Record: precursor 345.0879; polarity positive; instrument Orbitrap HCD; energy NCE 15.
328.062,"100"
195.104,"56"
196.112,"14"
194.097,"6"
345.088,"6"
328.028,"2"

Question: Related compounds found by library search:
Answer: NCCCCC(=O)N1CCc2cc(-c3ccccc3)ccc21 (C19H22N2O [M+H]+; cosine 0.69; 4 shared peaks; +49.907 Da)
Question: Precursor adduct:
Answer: [M+H]+
Question: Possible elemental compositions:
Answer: C15H15F3N2O2S (0.0 ppm), C10H19ClFN4O4P (-3.0 ppm), C16H16F3O3P (+5.0 ppm); 57 CHNOPSFCl formulas within 5 ppm
Question: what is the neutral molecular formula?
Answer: C15H15F3N2O2S
Question: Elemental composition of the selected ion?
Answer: C15H16F3N2O2S+
Question: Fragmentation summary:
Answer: 328.062 C15H13F3NO2S+; 196.112 C14H14N+; 195.104 C14H13N+; 194.097 C14H12N+
Question: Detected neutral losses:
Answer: H3N (ammonia) to 328.062
Question: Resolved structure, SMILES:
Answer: NC(c1ccccc1)C(NS(=O)(=O)C(F)(F)F)c1ccccc1
